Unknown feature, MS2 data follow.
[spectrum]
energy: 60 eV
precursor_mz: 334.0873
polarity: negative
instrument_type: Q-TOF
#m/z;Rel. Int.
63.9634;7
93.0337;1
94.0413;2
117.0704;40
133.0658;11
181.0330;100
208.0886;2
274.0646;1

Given [M-H]-, one obtains M = 334.0873 + 1.0073 = 335.0946 Da.
Against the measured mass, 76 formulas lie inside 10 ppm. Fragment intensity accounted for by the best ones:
C12H18FN3O5S -1.6 ppm, 100%
C15H17N3O4S +1.8 ppm, 100%
C13H22NO5PS -3.1 ppm, 100%
Candidate C15H17N3O4S preferred (+1.8 ppm, RDBE 9); candidates such as C12H18FN3O5S achieve the same coverage only with more heteroatom kinds.
So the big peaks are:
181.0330 C9H9O2S-, loss of C6H7N3O2
117.0704 C9H9-, loss of C6H7N3O4S
63.9634 O2S-, loss of C15H16N3O2
Product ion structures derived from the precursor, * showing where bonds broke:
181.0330 *S(=O)(=O)c1ccc2c(c1)CCC2
117.0704 *c1ccc2c(c1)CCC2
Annotated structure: methyl 2-[4-(2,3-dihydro-1H-indene-5-sulfonamido)-1H-pyrazol-1-yl]acetate (C15H17N3O4S), COC(=O)Cn1cc(NS(=O)(=O)c2ccc3c(c2)CCC3)cn1
